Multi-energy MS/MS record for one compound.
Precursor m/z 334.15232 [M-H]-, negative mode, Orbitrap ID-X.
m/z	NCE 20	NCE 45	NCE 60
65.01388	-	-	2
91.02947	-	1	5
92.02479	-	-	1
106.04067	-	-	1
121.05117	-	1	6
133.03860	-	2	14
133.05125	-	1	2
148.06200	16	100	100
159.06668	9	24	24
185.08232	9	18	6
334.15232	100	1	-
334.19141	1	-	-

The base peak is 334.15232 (C16H16N9-) when the collision energy is low and 148.06200 (C6H6N5-) when it is high.
Identify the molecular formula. C16H17N9. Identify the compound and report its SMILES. c12cc[nH]c1c(N1CCN(c3ncnc4c3ncn4C)CC1)ncn2.
